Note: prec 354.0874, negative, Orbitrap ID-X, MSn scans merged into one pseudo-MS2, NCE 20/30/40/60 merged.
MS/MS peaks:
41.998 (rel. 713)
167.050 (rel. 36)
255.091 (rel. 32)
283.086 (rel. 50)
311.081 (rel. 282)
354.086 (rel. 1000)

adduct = [M-H]-
formula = C21H13N3O3
smiles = O=C1Nc2ccccc2-c2nc3ccccc3c(=O)n2-c2c(O)cccc21
